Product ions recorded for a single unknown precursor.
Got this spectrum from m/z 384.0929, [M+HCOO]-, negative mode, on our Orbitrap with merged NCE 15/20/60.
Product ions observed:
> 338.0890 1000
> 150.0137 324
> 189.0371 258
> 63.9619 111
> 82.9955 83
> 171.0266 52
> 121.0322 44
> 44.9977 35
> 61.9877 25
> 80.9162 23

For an [M+HCOO]- ion, the uncharged species has mass 384.0929 - 44.9982 = 339.0947 Da.
Of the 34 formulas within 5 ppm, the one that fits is C16H21NO3S2 (-4.7 ppm, RDBE 7).
Breaking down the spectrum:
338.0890 C16H20NO3S2-, loss of formic acid from the adduct (CH2O2)
189.0371 C11H9OS-, loss of C6H13NO4S
171.0266 C11H7S-, loss of C6H15NO5S
121.0322 C4H9O2S-, loss of C13H13NO3S
82.9955 C4H3S-, loss of C13H19NO5S
63.9619 O2S-, loss of C17H22NO3S
Fragment-to-structure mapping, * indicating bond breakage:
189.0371 *c1ccc(C(O)c2ccccc2)s1
171.0266 *c1ccc(C(*)c2ccccc2)s1
121.0322 *S(=O)(=O)CC(C)C
82.9955 *c1ccc(*)s1
Compound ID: N-({5-[hydroxy(phenyl)methyl]thiophen-2-yl}methyl)-2-methylpropane-1-sulfonamide; molecular formula C16H21NO3S2; SMILES CC(C)CS(=O)(=O)NCc1ccc(C(O)c2ccccc2)s1
Without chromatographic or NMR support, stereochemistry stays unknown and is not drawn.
